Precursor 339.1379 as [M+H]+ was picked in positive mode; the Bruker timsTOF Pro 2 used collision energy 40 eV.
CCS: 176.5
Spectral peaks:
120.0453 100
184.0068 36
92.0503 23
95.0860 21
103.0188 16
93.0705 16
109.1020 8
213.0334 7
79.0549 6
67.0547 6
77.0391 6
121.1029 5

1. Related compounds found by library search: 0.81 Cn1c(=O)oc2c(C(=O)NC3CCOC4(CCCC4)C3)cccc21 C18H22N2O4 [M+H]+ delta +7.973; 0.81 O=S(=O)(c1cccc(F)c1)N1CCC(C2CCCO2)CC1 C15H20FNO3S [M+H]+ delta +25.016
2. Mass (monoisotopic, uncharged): 338.1300
3. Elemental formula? C16H22N2O4S
4. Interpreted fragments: 184.0068 C7H6NO3S+; 120.0453 C7H6NO+; 109.1020 C8H13+; 103.0188 C7H3O+; 95.0860 C7H11+; 93.0705 C7H9+; 92.0503 C6H6N+; 79.0549 C6H7+
5. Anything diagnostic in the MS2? 77.0391 = phenyl
6. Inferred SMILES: CC1N(S(=O)(=O)c2cccc(C(N)=O)c2)CCC12CCOCC2
7. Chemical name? 3-({1-methyl-8-oxa-2-azaspiro[4.5]decan-2-yl}sulfonyl)benzamide
